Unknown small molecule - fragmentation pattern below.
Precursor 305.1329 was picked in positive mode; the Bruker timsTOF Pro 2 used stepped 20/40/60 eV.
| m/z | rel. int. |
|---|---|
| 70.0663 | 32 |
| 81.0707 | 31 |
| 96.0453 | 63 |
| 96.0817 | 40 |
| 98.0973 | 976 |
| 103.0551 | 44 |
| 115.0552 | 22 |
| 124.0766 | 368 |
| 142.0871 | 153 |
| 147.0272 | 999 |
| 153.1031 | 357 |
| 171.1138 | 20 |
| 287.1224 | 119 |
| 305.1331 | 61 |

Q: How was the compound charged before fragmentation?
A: [M+H]+
Q: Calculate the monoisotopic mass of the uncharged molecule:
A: 304.1245
Q: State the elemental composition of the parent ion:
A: C16H21N2O2S+
Q: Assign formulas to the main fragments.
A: 153.1031 C8H13N2O+; 147.0272 C9H7S+; 142.0871 C7H12NO2+; 124.0766 C7H10NO+; 98.0973 C6H12N+
Q: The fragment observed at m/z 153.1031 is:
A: C8H13N2O+
Q: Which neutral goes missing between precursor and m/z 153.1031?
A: C8H8OS
Q: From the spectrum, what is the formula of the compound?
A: C16H20N2O2S
Q: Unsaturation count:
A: 8
Q: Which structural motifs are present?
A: alcohol, urea, benzene ring, piperidine, thiophene
Q: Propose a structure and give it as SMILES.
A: CC1(O)CCCN(C(=O)NCc2cc3ccccc3s2)C1
